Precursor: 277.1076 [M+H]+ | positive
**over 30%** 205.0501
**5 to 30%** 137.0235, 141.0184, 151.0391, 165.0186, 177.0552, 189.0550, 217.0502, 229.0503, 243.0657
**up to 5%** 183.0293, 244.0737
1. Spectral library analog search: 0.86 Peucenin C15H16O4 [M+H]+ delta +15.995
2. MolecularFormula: C15H16O5
3. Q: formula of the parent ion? C15H17O5+
4. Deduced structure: Cc1cc(=O)c2c(O)c3c(cc2o1)OC(C(C)(C)O)C3
5. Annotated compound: Visammiol
6. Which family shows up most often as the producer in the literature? Apiaceae
7. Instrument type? Orbitrap ID-X
8. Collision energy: NCE 60%
